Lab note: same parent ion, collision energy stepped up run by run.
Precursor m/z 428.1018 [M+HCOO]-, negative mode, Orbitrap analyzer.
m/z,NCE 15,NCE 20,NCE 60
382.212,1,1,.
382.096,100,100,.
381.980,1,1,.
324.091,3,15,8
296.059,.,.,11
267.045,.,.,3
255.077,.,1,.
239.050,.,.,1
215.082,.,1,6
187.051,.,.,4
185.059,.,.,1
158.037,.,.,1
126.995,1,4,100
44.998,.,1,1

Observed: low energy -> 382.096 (C20H17ClN3O3-) base peak; high energy -> 126.995 (C6H4ClO-) base peak.
Question: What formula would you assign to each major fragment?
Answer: 382.096 C20H17ClN3O3-, 324.091 C18H15ClN3O-, 126.995 C6H4ClO-
Question: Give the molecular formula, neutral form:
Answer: C20H18ClN3O3
Question: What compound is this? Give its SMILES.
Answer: CCOc1ccc(-c2cccc(NC(=O)COc3ccc(Cl)cc3)c2)nn1
